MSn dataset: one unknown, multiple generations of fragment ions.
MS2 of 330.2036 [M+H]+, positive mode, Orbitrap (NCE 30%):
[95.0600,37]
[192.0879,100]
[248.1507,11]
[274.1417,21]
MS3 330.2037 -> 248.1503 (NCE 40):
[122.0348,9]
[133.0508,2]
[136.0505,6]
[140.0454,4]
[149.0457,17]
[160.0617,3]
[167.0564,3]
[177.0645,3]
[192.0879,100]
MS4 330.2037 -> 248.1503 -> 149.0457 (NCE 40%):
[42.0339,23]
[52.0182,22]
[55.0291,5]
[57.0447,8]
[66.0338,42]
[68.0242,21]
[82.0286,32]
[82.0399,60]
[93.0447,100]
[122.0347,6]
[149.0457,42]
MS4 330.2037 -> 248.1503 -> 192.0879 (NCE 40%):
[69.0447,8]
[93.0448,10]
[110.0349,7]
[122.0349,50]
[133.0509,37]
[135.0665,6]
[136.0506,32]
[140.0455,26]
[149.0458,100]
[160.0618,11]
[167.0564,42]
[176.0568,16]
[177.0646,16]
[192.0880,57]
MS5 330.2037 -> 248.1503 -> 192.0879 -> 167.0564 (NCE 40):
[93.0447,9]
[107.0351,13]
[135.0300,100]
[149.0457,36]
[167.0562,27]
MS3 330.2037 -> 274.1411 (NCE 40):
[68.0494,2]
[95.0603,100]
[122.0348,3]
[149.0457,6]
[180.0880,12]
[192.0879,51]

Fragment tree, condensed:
C16H24N7O+ -(C4H6N2)-> C12H18N5O+ -(C6H13N)-> C6H5N4O+
C16H24N7O+ -(C4H6N2)-> C12H18N5O+ -(C4H8)-> C8H10N5O+
C16H24N7O+ -(C4H8)-> C12H16N7O+
formula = C16H23N7O
smiles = COc1nc(N(C)Cc2cnn(C)c2)nc2c1cnn2C(C)(C)C
